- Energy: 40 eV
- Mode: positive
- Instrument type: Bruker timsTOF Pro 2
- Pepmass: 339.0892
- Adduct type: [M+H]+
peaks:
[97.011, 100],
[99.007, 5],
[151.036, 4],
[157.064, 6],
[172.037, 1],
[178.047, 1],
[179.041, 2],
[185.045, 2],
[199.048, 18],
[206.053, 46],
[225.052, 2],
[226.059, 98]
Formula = C15H13F3N4S
Name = [(thiophen-3-yl)methyl][(4H-1,2,4-triazol-3-yl)[3-(trifluoromethyl)phenyl]methyl]amine
Smiles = FC(F)(F)c1cccc(C(NCc2ccsc2)c2nnc[nH]2)c1
